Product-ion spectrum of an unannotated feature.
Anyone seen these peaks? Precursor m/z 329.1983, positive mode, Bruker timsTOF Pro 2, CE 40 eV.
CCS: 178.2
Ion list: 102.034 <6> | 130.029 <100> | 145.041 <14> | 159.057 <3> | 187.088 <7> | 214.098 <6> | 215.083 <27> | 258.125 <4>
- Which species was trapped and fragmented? [M+H]+
- Elemental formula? C18H24N4O2
- Functional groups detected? amide, tertiary amine, benzene ring, piperazine
- Structure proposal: c1ccc2c(C(=O)N3CCN(C)CC3C)nn(CCC)c(=O)c2c1
